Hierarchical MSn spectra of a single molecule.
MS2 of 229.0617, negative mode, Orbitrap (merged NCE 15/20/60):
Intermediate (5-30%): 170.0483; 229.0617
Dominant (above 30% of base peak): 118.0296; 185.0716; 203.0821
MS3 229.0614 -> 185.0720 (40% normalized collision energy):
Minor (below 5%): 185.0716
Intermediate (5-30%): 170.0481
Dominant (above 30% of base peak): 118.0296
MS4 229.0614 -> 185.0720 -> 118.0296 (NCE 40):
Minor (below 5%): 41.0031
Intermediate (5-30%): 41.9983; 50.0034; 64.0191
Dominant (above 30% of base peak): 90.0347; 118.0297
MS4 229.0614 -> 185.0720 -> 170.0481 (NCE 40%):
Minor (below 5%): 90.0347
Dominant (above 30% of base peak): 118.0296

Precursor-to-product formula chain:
C12H9N2O3- -(CO2)-> C11H9N2O- -(CH3)-> C10H6N2O-
adduct	[M-H]-
formula	C12H10N2O3
smiles	COc1ccccc1-c1ncc(C(=O)O)cn1
